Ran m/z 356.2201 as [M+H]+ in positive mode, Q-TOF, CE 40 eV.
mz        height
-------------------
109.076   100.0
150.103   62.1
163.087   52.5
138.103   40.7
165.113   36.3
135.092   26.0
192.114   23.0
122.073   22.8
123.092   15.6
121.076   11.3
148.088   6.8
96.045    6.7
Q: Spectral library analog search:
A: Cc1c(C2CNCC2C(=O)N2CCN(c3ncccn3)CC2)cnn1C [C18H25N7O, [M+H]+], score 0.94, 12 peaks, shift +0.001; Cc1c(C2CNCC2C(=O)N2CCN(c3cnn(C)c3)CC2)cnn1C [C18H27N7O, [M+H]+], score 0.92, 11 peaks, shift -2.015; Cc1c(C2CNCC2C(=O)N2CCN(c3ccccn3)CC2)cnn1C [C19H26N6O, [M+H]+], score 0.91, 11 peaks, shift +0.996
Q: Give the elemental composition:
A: C18H25N7O
Q: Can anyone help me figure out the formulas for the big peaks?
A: 163.087 C9H11N2O+, 150.103 C8H12N3+, 109.076 C6H9N2+
Q: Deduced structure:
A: Cc1c(C2CNCC2C(=O)N2CCN(c3cnccn3)CC2)cnn1C
